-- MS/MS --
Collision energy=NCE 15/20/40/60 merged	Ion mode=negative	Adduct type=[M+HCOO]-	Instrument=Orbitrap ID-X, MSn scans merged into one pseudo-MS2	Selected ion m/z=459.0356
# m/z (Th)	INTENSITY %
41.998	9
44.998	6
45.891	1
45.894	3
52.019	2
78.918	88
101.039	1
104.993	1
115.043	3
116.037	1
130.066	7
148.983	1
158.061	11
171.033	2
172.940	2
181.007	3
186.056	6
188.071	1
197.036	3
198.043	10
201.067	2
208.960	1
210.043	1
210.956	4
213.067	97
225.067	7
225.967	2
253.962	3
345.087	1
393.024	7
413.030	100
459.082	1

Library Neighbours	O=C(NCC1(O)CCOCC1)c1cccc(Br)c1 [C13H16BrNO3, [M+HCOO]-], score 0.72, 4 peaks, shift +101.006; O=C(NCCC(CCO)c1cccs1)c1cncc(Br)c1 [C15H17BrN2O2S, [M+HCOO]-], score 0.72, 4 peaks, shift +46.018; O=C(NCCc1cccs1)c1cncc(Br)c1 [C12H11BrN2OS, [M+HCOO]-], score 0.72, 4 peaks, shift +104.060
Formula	C20H16BrFN2O2
Neutral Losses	CH2O2 (formic acid from the adduct) to 413.030
Smiles	Cn1cc(C(=O)NC2CC2c2ccc(Br)c(F)c2)c2ccccc2c1=O
Name	N-[(1R,2S)-2-(4-bromo-3-fluorophenyl)cyclopropyl]-2-methyl-1-oxo-1,2-dihydroisoquinoline-4-carboxamide
